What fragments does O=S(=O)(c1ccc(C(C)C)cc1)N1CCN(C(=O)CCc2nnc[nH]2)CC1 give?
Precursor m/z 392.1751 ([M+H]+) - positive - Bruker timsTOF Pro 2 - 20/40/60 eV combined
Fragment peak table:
85.0772 13 C4H9N2+
86.0845 4 C4H10N2+
96.0567 34 C4H6N3+
119.0864 3 C9H11+
124.0514 38 C5H6N3O+
269.1328 72 C13H21N2O2S+
392.1758 100 C18H26N5O3S+
